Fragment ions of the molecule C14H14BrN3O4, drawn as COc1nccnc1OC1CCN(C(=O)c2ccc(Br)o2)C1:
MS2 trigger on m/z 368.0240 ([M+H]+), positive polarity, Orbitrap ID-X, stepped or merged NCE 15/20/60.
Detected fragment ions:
mass       height     Annotation
66.0097    2
116.9332   6          C3H2Br+
127.0501   8          C5H7N2O2+
172.9233   100        C5H2BrO2+
241.9811   81         C9H9BrNO2+
368.0237   9          C14H15BrN3O4+
